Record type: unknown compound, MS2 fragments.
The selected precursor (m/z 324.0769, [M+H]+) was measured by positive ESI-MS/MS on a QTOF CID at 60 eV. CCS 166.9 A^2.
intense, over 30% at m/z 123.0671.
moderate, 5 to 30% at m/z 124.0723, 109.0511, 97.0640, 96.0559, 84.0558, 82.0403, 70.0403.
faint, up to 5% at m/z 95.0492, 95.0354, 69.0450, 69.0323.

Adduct [M+H]+ -> M = 324.0769 - 1.0073 = 323.0696 Da
Candidates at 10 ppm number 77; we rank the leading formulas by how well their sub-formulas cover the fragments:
C13H9N9S -1.7 ppm, 100%
C12H13N5O4S +2.5 ppm, 100%
C14H15Cl2N5 -2.6 ppm, 100%
Equally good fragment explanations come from C12H13N5O4S and C13H9N9S. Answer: C12H13N5O4S, with +2.5 ppm error and RDBE 9.
Peak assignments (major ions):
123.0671 C5H7N4+, loss of C7H7NO4S
109.0511 C4H5N4+, loss of C8H9NO4S
96.0559 C4H6N3+, loss of C8H8N2O4S
84.0558 C3H6N3+, loss of C9H8N2O4S
82.0403 C3H4N3+, loss of C9H10N2O4S
70.0403 C2H4N3+, loss of C10H10N2O4S
Structure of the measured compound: 4-(2-methyl-3-nitrobenzenesulfonyl)-4H,5H,6H,7H-[1,2,4]triazolo[1,5-a]pyrimidine, C12H13N5O4S, c1ccc([N+](=O)[O-])c(C)c1S(=O)(=O)N1CCCn2ncnc21.
